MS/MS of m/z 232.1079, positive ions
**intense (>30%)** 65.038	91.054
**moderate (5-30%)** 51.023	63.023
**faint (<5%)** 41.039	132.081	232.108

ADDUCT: [M+H]+
NEUTRAL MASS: 231.1008
CANDIDATE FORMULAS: C12H13N3O2 (-0.7 ppm), C9H17ClF3N (+2.0 ppm), C7H13F4N3O (+5.0 ppm); 5 CHNOPSFCl formulas within 5 ppm
FORMULA: C12H13N3O2
NAME: isocarboxazid
SMILES: Cc1cc(C(=O)NNCc2ccccc2)no1
INSTRUMENT: Orbitrap ID-X, MSn scans merged into one pseudo-MS2
COLLISION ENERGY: stepped or merged NCE 15/20/40/60
